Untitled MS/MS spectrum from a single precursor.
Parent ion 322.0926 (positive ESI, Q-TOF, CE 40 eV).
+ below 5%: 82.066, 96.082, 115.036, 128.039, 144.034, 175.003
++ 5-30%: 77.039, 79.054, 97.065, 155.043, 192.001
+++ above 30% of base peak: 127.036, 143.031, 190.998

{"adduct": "[M+H]+", "formula": "C13H17F2NO4S", "groups": "alcohol, sulfonamide, benzene ring, aryl fluoride", "smiles": "C1CC(CNS(=O)(=O)c2c(F)cc(C)cc2F)OC1CO"}
